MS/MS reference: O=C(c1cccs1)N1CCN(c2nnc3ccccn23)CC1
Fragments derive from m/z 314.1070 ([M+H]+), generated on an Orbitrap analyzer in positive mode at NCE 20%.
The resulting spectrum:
- ABUNDANT: 314.1073
- LESS ABUNDANT: 110.9900
- LOW ABUNDANCE: 230.1041
